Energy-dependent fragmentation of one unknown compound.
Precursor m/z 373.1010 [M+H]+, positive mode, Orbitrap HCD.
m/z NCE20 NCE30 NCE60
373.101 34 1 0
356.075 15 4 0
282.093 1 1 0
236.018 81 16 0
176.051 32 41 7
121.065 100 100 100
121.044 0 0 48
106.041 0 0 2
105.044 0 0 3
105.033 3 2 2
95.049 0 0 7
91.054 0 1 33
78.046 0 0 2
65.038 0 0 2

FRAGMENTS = 356.075 C19H15FNO3S+, 236.018 C11H7FNO2S+, 121.065 C8H9O+, 91.054 C7H7+
FORMULA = C19H17FN2O3S
SMILES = COc1cccc(CNC(=O)CSc2ncc(-c3ccc(F)cc3)o2)c1
